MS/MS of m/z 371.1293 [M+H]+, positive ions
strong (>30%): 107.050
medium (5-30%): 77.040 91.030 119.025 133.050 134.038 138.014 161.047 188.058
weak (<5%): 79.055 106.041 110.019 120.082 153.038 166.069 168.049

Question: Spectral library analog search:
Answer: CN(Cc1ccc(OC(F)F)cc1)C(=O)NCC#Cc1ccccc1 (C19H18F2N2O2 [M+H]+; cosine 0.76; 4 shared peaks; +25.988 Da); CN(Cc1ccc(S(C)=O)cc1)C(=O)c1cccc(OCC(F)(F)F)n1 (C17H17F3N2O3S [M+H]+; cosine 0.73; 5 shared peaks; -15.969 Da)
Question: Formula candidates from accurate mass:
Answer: C17H18N6O2S (+2.2 ppm), C14H16F2N6O4 (+5.2 ppm), C11H20ClF5N4O2 (+6.8 ppm), C17H15FN6O3 (+8.3 ppm); 120 CHNOPSFCl formulas within 10 ppm
Question: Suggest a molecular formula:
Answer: C17H18N6O2S
Question: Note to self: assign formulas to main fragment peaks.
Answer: 188.058 C8H6N5O+; 168.049 C8H10NOS+; 119.025 C6H3N2O+; 91.030 C5H3N2+; 77.040 C6H5+
Question: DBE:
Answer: 12
Question: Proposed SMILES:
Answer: CN(Cc1ccc(S(C)=O)cc1)C(=O)Nc1cccnc1-n1cncn1
Question: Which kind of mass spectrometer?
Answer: Bruker timsTOF Pro 2
Question: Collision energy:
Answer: 60 eV
Question: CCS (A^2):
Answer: 175.1
